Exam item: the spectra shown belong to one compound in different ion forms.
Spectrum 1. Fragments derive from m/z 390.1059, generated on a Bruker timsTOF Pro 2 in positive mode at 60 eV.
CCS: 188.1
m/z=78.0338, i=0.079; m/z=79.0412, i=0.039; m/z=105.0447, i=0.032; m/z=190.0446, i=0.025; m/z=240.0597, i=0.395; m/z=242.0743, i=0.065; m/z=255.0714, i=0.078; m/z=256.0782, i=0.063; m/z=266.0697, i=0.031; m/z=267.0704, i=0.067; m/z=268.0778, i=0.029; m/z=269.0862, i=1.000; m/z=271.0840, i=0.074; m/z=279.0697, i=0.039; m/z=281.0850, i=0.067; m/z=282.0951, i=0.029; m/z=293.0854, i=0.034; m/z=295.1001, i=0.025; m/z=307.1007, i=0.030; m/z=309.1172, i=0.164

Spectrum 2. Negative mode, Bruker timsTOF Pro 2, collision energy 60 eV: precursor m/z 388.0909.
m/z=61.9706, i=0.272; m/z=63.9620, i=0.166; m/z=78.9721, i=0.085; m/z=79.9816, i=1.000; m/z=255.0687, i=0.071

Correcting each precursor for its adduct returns 389.0986 from 390.1059 as [M+H]+, 389.0982 from 388.0909 as [M-H]-.
FORMULA: C17H19N5O2S2
FRAGMENTS: from the [M-H]- precursor, 79.9816 H2NO2S-; 78.9721 HNO2S-; 63.9620 O2S-; 61.9706 NOS-
SMILES: Cc1sc2nc(-c3cccnc3)nc(N3CCC(S(N)(=O)=O)C3)c2c1C
